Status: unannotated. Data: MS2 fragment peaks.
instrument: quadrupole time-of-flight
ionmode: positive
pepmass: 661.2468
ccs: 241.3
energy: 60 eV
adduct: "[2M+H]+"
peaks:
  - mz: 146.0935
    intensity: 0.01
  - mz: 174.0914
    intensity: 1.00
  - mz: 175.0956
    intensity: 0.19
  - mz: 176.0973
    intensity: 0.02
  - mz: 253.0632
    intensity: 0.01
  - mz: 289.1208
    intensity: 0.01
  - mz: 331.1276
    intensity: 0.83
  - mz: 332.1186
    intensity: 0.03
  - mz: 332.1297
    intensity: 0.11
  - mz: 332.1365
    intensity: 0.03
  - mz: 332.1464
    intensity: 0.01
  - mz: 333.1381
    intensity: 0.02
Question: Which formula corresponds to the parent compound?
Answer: C15H17F3N2O3
Question: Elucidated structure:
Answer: CC(NC(=O)COCC(F)(F)F)c1ccc2c(c1)CCC(=O)N2
